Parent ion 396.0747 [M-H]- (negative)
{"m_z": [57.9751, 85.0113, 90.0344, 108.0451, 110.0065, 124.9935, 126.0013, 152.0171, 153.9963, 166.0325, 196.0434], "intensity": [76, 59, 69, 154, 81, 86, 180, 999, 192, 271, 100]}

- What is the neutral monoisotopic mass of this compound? 397.0831
- Best-fit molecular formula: C17H19NO8S
- What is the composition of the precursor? C17H18NO8S-
- Which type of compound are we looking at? Organic acids and derivatives > Carboxylic acids and derivatives > Amino acids, peptides, and analogues
- Which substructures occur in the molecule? ester, lactam, alcohol, thioether
- Structure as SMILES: Cc1oc(=O)oc1COC(=O)C1=C(C2CCCO2)SC2C(C(C)O)C(=O)N12
- Name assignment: Faropenem daloxate
- MS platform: Orbitrap ID-X
- Energy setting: NCE 60
